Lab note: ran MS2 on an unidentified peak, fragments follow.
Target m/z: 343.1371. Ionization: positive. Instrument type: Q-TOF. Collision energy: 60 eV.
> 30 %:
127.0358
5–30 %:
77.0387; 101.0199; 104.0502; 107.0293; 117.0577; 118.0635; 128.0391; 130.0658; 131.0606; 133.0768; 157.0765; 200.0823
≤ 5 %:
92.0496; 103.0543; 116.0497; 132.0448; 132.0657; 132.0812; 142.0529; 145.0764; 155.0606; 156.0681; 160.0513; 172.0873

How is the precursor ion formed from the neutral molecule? [M+H]+. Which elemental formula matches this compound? C18H16F2N4O. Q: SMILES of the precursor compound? Cc1cc(NC(=O)NCc2ccc(F)c(F)c2)nn1-c1ccccc1. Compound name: 1-[(3,4-difluorophenyl)methyl]-3-(5-methyl-1-phenyl-1H-pyrazol-3-yl)urea.
